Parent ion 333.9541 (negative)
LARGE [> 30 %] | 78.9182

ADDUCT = [M-H]-
NEUTRAL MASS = 334.9616
FORMULA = C14H10BrNO2S
GROUPS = phenol, methoxy, benzene ring, thiazole, aryl bromide
SMILES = COc1cc(-c2nc3ccccc3s2)cc(Br)c1O
NAME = 4-(1,3-benzothiazol-2-yl)-2-bromo-6-methoxyphenol
INSTRUMENT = Orbitrap ID-X
COLLISION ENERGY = NCE 60%
